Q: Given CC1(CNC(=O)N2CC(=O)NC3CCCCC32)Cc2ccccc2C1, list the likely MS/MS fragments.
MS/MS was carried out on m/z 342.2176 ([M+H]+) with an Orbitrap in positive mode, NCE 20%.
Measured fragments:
155.1177 100
181.0971 72
342.2171 53
127.1229 42
153.1021 18
101.0345 9
81.0698 4
